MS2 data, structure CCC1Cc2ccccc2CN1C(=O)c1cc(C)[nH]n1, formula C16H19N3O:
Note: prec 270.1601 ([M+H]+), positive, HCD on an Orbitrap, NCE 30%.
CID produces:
# ProductMz, Relative (%), assignment
145.1012, 100, C11H13+
109.0397, 74, C5H5N2O+
162.1278, 48, C11H16N+
117.0699, 21, C9H9+
166.0977, 16, C8H12N3O+
270.1605, 12, C16H20N3O+
126.0662, 8, C5H8N3O+
